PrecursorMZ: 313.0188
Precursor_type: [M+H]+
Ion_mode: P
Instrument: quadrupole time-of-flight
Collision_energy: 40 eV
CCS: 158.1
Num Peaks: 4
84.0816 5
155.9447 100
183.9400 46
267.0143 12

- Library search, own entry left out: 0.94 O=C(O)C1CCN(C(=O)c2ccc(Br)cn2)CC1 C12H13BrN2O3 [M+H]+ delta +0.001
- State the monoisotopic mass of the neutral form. 312.0110
- Formula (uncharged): C12H13BrN2O3
- Precursor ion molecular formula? C12H14BrN2O3+
- What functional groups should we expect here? carboxylic acid, amide, pyridine, piperidine, aryl bromide
- Candidate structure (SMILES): C(=O)(O)C1CCCCN1C(=O)c1ccc(Br)cn1
